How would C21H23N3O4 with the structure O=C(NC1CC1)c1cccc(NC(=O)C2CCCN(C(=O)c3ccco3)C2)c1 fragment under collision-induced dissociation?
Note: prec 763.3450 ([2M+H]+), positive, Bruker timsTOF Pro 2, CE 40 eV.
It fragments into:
206.0818|59
270.1600|2
325.1183|56
382.1769|100
CCS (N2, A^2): 267.3
